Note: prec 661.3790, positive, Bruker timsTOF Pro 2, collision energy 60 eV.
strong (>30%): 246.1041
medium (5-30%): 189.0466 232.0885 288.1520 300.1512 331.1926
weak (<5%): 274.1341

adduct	[2M+H]+
neutral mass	330.1856
formula	C18H23FN4O
groups	amide; tertiary amine; benzene ring; piperazine; pyrazole; aryl fluoride
smiles	CC(C)C1CN(C(=O)c2ccn(-c3ccccc3F)n2)CCN1C
